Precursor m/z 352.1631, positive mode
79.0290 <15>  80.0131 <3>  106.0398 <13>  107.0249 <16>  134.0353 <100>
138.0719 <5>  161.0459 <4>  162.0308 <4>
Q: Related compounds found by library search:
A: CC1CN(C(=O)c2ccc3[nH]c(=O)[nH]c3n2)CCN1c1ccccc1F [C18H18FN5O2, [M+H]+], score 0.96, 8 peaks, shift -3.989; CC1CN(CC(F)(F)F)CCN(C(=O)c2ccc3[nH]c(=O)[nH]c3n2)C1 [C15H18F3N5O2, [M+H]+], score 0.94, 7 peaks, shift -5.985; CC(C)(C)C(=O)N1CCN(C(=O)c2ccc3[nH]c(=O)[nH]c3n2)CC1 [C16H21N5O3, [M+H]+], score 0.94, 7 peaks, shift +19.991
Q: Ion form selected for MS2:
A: [M+Na]+
Q: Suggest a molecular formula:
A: C18H23N3O3
Q: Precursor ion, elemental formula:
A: C18H23N3NaO3+
Q: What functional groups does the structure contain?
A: amide, benzene ring, pyrazole
Q: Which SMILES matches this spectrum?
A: Cc1nn(C)c(C)c1C(=O)NC(C)c1ccc2c(c1)OCCCO2
Q: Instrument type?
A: Bruker timsTOF Pro 2
Q: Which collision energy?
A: 60 eV
Q: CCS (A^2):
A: 190.6
